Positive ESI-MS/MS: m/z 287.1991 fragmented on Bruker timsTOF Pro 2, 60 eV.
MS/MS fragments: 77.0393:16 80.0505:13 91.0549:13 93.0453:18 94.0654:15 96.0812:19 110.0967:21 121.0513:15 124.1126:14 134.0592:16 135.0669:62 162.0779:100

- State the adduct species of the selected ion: [M+H]+
- Anyone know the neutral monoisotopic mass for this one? 286.1906
- Determine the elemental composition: C15H22N6
- Degrees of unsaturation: 8
- SMILES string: Cc1nc2ccc(N3CCC4(CCCN(C)C4)C3)nn2n1
